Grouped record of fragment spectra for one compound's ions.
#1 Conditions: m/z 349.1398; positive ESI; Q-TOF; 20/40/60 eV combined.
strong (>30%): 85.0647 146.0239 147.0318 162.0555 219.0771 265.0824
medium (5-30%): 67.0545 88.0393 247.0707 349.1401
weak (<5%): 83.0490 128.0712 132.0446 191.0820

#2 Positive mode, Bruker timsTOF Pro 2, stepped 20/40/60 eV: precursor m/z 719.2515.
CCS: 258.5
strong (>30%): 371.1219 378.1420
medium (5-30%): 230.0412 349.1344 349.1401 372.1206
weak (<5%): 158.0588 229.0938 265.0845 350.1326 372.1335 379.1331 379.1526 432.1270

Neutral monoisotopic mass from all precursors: 348.1325 from 349.1398 as [M+H]+; 348.1311 from 719.2515 as [2M+Na]+.
formula: C17H20N2O6
fragments: from the [2M+Na]+ precursor, 371.1219 C17H20N2NaO6+
smiles: COc1cc(C#N)ccc1OCC(=O)N(CC(=O)O)C1CCOCC1
